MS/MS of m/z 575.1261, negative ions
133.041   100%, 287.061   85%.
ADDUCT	[2M-H]-
FORMULA	C13H12N4O2S
SMILES	CC(=O)Nc1nc(Cn2ccc(C)c(C#N)c2=O)cs1
INSTRUMENT	Bruker timsTOF Pro 2
COLLISION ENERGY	40 eV
CCS	217.0
